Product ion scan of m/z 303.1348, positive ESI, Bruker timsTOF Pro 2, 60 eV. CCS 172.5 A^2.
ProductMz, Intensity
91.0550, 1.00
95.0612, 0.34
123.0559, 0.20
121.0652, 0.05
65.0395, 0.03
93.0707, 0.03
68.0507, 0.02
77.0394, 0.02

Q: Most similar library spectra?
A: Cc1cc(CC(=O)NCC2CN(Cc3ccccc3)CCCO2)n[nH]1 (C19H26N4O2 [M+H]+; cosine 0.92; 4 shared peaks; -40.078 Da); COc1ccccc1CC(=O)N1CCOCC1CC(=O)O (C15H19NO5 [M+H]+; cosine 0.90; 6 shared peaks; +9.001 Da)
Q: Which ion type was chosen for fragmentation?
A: [M+H]+
Q: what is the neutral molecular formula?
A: C16H18N2O4
Q: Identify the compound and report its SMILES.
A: COC(=O)c1[nH]c(C)cc1NC(=O)Cc1ccccc1OC
